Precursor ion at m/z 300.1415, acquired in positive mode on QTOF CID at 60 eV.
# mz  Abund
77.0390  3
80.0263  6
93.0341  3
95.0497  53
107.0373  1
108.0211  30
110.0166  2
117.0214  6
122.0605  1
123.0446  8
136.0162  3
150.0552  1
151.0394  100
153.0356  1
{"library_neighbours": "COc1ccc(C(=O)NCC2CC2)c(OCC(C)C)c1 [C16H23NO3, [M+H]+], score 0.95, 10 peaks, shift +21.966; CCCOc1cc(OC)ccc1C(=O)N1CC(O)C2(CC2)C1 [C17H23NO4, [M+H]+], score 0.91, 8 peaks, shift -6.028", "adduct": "[M+H]+", "candidate_formulas": "C8H19F2N7OS (+0.8 ppm), C15H19F2NO3 (+3.1 ppm), C11H18FN7S (+4.6 ppm); 27 CHNOPSFCl formulas within 10 ppm", "formula": "C15H19F2NO3", "fragments": "151.0394 C8H7O3+, 123.0446 C7H7O2+, 117.0214 C7H3NO+, 77.0390 C6H5+", "smiles": "CC1(CNC(=O)c2ccc(OC)cc2OC(F)F)CCC1", "name": "2-(difluoromethoxy)-4-methoxy-N-[(1-methylcyclobutyl)methyl]benzamide"}
